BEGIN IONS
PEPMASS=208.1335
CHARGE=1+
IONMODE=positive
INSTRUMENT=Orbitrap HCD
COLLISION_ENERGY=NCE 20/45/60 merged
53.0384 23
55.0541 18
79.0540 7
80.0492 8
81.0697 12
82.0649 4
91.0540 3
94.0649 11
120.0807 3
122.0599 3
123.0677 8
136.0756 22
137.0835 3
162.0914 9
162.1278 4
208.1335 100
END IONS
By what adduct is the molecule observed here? [M+H]+. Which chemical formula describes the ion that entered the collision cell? C12H18NO2+. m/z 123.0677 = C7H9NO+. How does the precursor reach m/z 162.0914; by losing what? C2H6O. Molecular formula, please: C12H17NO2. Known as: Ciclopirox. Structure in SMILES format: Cc1cc(C2CCCCC2)n(O)c(=O)c1.
